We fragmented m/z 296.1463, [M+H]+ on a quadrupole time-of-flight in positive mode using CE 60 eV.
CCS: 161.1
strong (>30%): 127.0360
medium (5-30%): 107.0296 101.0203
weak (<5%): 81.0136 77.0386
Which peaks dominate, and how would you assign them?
127.0360 C7H5F2+; 107.0296 C7H4F+
Peak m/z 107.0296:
C7H4F+
Determine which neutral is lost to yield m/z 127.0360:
C9H15NO2
What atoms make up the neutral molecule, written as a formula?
C16H19F2NO2
Functional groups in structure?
carboxylic acid, tertiary amine, benzene ring, pyrrolidine, aryl fluoride
Structure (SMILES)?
O=C(O)C1CC2CCCCC2N1Cc1ccc(F)cc1F
